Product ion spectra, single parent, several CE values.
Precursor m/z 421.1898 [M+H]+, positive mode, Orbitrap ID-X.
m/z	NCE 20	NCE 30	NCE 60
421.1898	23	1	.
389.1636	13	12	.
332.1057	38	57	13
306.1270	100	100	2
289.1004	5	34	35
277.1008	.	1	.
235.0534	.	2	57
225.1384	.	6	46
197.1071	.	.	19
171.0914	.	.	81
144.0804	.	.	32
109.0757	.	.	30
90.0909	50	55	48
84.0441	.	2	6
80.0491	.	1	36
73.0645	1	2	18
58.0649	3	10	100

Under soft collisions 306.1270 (C15H20N3O2S+) leads; under hard collisions 58.0649 (C3H8N+) leads.
1. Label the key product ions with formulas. 389.1636 C19H25N4O3S+, 332.1057 C16H18N3O3S+, 306.1270 C15H20N3O2S+, 289.1004 C15H17N2O2S+, 235.0534 C11H11N2O2S+, 225.1384 C15H17N2+, 197.1071 C13H13N2+, 171.0914 C11H11N2+
2. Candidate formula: C20H28N4O4S
3. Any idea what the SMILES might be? C1CN(C2=NS(=O)(=O)C(c3ccccc3)=C2C)CCC1NC(=O)NCCCOC
4. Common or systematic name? 1-(3-METHOXYPROPYL)-3-[1-(4-METHYL-1,1-DIOXIDO-5-PHENYL-3-ISOTHIAZOLYL)-4-PIPERIDINYL]UREA
